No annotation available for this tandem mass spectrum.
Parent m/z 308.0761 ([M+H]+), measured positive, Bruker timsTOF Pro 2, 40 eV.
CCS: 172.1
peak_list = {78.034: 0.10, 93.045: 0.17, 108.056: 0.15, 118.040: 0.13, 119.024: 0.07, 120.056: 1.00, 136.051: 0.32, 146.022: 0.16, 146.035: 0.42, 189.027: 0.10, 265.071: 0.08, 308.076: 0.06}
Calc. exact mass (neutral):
307.0681
Calculated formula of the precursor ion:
C13H9F3N5O+
Product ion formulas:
146.035 C7H4N3O+, 146.022 C6H3F3N+, 120.056 C6H6N3+, 118.040 C6H4N3+, 93.045 C5H5N2+
Suggest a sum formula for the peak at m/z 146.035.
C7H4N3O+
Which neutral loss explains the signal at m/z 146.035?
C6H5F3N2
Proposed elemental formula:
C13H8F3N5O
Count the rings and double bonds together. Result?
11
Substructure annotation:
amide, pyridine, trifluoromethyl
Propose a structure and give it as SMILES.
O=C(Nc1cc(C(F)(F)F)ccn1)c1ccc2nncn2c1
